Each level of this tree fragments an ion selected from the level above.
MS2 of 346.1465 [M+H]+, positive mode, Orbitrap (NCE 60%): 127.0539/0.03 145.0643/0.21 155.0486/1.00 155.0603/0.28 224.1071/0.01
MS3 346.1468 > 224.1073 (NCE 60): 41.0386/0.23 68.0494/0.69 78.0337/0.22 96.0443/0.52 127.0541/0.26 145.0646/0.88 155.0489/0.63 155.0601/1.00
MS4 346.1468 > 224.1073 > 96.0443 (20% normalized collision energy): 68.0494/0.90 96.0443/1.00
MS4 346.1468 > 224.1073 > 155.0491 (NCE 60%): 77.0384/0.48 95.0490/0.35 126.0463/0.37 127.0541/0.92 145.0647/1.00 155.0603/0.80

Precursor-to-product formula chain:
C19H24NO3S+ -(C4H10O2S)-> C15H14NO+ -(C10H8)-> C5H6NO+
C19H24NO3S+ -(C4H10O2S)-> C15H14NO+ -(C4H7N)-> C11H7O+
{"formula": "C19H23NO3S", "smiles": "CC(C)(C)S(=O)(=O)C1CCN(C(=O)c2ccc3ccccc3c2)C1"}
